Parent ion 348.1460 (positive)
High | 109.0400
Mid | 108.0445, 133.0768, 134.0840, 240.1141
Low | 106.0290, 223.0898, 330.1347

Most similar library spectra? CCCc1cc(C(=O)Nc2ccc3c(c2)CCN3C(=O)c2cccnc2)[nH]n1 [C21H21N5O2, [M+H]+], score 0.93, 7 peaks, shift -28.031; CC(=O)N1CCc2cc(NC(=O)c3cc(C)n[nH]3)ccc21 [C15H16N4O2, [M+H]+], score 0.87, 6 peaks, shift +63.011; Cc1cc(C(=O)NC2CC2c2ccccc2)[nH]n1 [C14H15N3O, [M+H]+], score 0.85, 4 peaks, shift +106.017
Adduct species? [M+H]+
Formula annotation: C19H17N5O2
Write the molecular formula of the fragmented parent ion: C19H18N5O2+
Which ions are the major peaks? 330.1347 C19H16N5O+, 240.1141 C14H14N3O+, 134.0840 C8H10N2+, 133.0768 C8H9N2+, 109.0400 C5H5N2O+, 108.0445 C6H6NO+, 106.0290 C6H4NO+
Suggested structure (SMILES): Cc1cc(C(=O)Nc2ccc3c(c2)CCN3C(=O)c2cccnc2)[nH]n1
Which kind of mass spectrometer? Bruker timsTOF Pro 2
CE: 40 eV
Collision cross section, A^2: 179.8
